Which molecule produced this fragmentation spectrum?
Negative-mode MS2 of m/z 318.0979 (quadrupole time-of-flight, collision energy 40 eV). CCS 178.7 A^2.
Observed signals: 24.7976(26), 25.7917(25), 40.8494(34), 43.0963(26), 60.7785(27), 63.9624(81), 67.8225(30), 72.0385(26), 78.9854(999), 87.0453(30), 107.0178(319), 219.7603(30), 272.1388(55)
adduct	[M-H]-
neutral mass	319.1054
precursor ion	C14H18F2NO3S-
fragments	107.0178 C3H7O2S-; 78.9854 CH3O2S-; 63.9624 O2S-
formula	C14H19F2NO3S
rdbe	5
groups	amide, benzene ring, aryl fluoride
smiles	CCC(NC(=O)CS(=O)(=O)C(C)C)c1cc(F)ccc1F
